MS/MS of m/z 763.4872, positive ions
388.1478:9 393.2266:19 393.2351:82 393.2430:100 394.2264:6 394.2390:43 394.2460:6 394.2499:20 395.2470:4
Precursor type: [2M+Na]+. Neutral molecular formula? C20H30N6O. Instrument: Bruker timsTOF Pro 2. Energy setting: 40 eV. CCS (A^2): 276.8.
